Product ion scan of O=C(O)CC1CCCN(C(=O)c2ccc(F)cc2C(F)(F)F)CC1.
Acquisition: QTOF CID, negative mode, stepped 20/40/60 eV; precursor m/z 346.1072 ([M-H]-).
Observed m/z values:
123.005 | 4 "C7HF2-"; 143.011 | 7 "C7H2F3-"; 163.018 | 86 "C7H3F4-"; 302.118 | 6 "C15H16F4NO-"; 346.108 | 100 "C16H16F4NO3-"
